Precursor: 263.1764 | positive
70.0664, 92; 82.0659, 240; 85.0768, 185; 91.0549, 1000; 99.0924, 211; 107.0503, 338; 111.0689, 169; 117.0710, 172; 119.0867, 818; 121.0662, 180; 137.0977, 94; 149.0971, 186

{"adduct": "[M+H]+", "candidate_formulas": "C12H23FN2O3 (-0.6 ppm), C14H27ClO2 (-3.2 ppm), C15H22N2O2 (+3.8 ppm), C10H23ClN6 (+7.1 ppm); 8 CHNOPSFCl formulas within 10 ppm", "formula": "C15H22N2O2", "smiles": "CC(C)c1cccc(OCC(=O)N2CCC(N)C2)c1", "instrument": "Bruker timsTOF Pro 2", "collision_energy": "40 eV", "ccs": "170.1"}
